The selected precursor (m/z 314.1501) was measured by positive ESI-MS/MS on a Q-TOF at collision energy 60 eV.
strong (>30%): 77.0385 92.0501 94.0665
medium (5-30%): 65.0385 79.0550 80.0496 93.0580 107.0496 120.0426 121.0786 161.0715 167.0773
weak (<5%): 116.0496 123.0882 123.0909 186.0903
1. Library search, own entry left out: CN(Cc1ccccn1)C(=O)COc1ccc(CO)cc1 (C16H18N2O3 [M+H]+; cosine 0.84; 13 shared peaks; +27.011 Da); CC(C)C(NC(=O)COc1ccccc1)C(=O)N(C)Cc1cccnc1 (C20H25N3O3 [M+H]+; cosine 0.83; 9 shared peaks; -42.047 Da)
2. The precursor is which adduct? [M+H]+
3. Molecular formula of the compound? C17H19N3O3
4. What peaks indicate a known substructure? 77.0385 = phenyl
5. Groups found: amide; benzene ring; pyridine
6. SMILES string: CN(Cc1cccnc1)C(=O)CNC(=O)COc1ccccc1
7. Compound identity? N-({methyl[(pyridin-3-yl)methyl]carbamoyl}methyl)-2-phenoxyacetamide
